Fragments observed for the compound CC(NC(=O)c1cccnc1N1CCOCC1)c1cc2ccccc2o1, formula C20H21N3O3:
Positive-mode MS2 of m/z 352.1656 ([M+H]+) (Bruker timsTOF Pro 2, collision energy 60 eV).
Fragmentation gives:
91.0547 -- 38 | 92.0512 -- 13 | 115.0548 -- 100 | 117.0705 -- 93 | 127.0548 -- 17 | 133.0768 -- 16 | 145.0654 -- 72 | 161.0719 -- 27
